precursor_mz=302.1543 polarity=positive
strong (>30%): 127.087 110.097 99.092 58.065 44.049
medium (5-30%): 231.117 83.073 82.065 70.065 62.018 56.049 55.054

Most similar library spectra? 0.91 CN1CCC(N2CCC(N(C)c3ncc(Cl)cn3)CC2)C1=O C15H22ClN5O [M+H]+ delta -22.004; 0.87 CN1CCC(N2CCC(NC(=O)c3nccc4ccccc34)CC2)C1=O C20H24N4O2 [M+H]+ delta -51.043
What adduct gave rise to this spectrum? [M+H]+
Possible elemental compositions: C13H21ClFN5 (+0.2 ppm), C8H18F3N7O2 (-1.3 ppm), C13H23N3O3S (+3.4 ppm), C12H25ClFNO4 (+4.7 ppm), C11H20FN7S (-4.9 ppm); 14 CHNOPSFCl formulas within 5 ppm
Best-fit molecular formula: C13H23N3O3S
Which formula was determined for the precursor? C13H24N3O3S+
Formula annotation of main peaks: 127.087 C6H11N2O+, 110.097 C7H12N+, 99.092 C5H11N2+
Resolved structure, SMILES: CN1CCC(N2CCC(NS(=O)(=O)C3CC3)CC2)C1=O
MS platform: Orbitrap ID-X
Collision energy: 60% (normalized)
